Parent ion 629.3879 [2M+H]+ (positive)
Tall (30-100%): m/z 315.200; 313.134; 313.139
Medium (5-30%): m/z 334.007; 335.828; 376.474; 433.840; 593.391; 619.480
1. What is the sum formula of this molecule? C15H24F2N4O
2. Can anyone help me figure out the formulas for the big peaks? 315.200 C15H25F2N4O+
3. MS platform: Bruker timsTOF Pro 2
4. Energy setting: 40 eV
